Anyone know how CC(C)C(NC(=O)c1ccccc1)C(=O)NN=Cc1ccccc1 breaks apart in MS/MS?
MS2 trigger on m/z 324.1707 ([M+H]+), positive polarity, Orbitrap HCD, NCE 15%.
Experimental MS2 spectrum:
[(105.0338,87), (121.0760,301), (176.1071,999), (204.1021,753)]
